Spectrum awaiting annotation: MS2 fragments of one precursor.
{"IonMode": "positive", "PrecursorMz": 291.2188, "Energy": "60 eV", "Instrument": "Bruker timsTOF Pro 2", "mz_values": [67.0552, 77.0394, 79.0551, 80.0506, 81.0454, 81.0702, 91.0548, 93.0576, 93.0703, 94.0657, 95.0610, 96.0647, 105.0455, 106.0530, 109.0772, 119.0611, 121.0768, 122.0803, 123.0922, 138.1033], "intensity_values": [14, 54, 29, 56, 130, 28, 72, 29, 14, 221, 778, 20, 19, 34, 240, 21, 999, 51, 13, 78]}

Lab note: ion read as [M+H]+, so M = 291.2188 - 1.0073 = 290.2115 Da.
At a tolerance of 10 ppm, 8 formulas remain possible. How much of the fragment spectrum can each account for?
C13H27FN4O2 -1.0 ppm, 6%
C16H26N4O +3.0 ppm, 98%
C9H23FN10 +8.3 ppm, 57%
Scoring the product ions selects C16H26N4O (mass error +3.0 ppm, RDBE 6).
Main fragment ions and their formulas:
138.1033 C7H12N3+, loss of C9H15NO
121.0768 C7H9N2+, loss of C9H18N2O
109.0772 C6H9N2+, loss of C10H18N2O
95.0610 C5H7N2+, loss of C11H20N2O
94.0657 C6H8N+, loss of C10H19N3O
91.0548 C7H7+, loss of C9H20N4O
81.0454 C4H5N2+, loss of C12H22N2O
Taken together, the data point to NC1CCCCCCC1C(=O)N1CCCc2n[nH]cc2C1 (C16H26N4O).
